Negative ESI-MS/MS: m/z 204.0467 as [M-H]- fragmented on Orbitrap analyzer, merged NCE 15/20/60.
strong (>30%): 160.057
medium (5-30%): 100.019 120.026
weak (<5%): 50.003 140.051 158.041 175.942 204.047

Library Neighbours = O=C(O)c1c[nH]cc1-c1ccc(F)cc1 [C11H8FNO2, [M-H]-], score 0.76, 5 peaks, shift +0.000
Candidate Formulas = C11H8FNO2 (+0.3 ppm), C6H11F4NS (-4.2 ppm), C6H9ClFN5 (+4.5 ppm)
Formula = C11H8FNO2
Fragments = 160.057 C10H7FN-, 120.026 C7H3FN-, 100.019 C7H2N-
Smiles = N#Cc1cc(F)cc(C2(C(=O)O)CC2)c1
